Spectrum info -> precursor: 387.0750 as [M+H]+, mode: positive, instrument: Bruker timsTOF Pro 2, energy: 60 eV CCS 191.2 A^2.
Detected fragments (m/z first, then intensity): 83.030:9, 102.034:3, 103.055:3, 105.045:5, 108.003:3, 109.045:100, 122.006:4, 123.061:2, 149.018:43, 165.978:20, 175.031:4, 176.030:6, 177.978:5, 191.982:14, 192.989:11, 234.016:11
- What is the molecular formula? C18H15FN4OS2
- Propose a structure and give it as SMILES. CC(Sc1nnc2sc3ccccc3n12)C(=O)NCc1ccc(F)cc1
